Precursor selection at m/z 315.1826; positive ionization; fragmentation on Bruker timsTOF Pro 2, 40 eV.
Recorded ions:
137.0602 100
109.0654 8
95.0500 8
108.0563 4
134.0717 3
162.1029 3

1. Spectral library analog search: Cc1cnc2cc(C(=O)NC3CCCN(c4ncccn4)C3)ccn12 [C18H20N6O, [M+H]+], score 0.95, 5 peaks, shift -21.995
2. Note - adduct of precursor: [M+H]+
3. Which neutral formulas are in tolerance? C14H23FN4O3 (-0.3 ppm), C10H22N10S (+1.2 ppm), C17H22N4O2 (+3.3 ppm), C16H26O6 (+7.6 ppm); 27 CHNOPSFCl formulas within 10 ppm
4. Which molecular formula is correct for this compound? C17H22N4O2
5. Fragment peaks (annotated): 137.0602 C8H9O2+; 134.0717 C7H8N3+; 109.0654 C7H9O+; 108.0563 C5H6N3+; 95.0500 C6H7O+
6. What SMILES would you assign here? Cc1oc(C)c(C(=O)NC2CCN(c3ncccn3)CC2)c1C
